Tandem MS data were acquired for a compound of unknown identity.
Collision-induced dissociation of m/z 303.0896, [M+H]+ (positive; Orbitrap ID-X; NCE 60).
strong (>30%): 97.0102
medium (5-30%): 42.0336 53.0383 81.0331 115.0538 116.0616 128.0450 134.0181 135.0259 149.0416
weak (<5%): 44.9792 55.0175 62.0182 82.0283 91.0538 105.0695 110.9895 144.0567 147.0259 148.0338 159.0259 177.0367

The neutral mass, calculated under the [M+H]+ assumption, is 303.0896 - 1.0073 = 302.0823 Da.
Searched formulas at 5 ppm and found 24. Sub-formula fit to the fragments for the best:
C13H18O6S -0.3 ppm, 91%
C9H15ClN8S -1.9 ppm, 87%
C14H19FO2S2 +4.2 ppm, 91%
C14H14N4O2S -4.7 ppm, 100%
The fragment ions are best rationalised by C14H14N4O2S (delta -4.7 ppm, RDBE 10).
Fragments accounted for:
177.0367 C10H9OS+, loss of C4H6N4O
97.0102 C5H5S+, loss of C9H10N4O2
81.0331 C5H5O+, loss of C9H10N4OS
53.0383 C4H5+, loss of C10H10N4O2S
Proposed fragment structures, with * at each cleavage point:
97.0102 *Cc1cccs1
81.0331 *Cc1ccoc1
These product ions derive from Cn1cc(C(=O)N(Cc2ccoc2)Cc2cccs2)nn1, molecular formula C14H14N4O2S.
